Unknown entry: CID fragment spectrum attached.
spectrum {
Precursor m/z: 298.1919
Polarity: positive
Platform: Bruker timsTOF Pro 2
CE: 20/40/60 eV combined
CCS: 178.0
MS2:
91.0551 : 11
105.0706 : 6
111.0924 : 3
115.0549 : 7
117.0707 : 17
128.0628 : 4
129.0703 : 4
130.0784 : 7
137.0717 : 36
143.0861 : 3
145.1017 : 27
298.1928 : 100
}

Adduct [M+H]+ -> M = 298.1919 - 1.0073 = 297.1846 Da
Candidates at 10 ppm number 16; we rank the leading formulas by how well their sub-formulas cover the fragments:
C18H23N3O +1.7 ppm, 100%
C15H24FN3O2 -2.1 ppm, 89%
C15H27N3OS -9.6 ppm, 86%
C11H20FN9 +6.9 ppm, 71%
C16H28NO2P -3.8 ppm, 57%
Preferred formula C18H23N3O -- +1.7 ppm, RDBE 9, strongest fragment support.
Top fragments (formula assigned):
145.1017 C11H13+, loss of C7H11N3O
137.0717 C7H9N2O+, loss of C11H15N
130.0784 C10H10+, loss of C8H14N3O
129.0703 C10H9+, loss of C8H15N3O
128.0628 C10H8+, loss of C8H16N3O
117.0707 C9H9+, loss of C9H15N3O
115.0549 C9H7+, loss of C9H17N3O
105.0706 C8H9+, loss of C10H15N3O
91.0551 C7H7+, loss of C11H17N3O; benzyl/tropylium
Substructures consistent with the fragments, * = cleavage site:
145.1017 *CC1CCCc2ccccc21
137.0717 *C(=O)c1cn[nH]c1C(C)C
130.0784 *C1CCCc2ccccc21
129.0703 *C1CCCc2ccccc21
The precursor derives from 5-(propan-2-yl)-N-[(1,2,3,4-tetrahydronaphthalen-1-yl)methyl]-1H-pyrazole-4-carboxamide (C18H23N3O), SMILES CC(C)c1[nH]ncc1C(=O)NCC1CCCc2ccccc21.
